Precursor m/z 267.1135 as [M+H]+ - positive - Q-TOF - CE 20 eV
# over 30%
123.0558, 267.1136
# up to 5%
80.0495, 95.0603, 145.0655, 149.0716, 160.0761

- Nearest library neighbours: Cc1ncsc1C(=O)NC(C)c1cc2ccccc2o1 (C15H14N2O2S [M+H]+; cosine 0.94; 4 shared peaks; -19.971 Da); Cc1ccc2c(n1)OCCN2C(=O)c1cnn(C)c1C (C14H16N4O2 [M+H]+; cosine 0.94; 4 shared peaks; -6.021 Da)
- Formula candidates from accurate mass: C11H17F3N2S (-0.9 ppm), C8H16ClFN6O (+1.5 ppm), C16H14N2O2 (+2.6 ppm), C15H19ClO2 (-4.3 ppm), C8H18N4O4S (+5.1 ppm); 19 CHNOPSFCl formulas within 10 ppm
- Assigned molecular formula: C16H14N2O2
- Exercise: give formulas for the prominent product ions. 149.0716 C8H9N2O+; 145.0655 C10H9O+; 123.0558 C6H7N2O+; 80.0495 C5H6N+
- Note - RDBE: 11
- Functional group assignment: amide, benzene ring, pyridine, furan
- Output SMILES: CC(NC(=O)c1ccncc1)c1cc2ccccc2o1
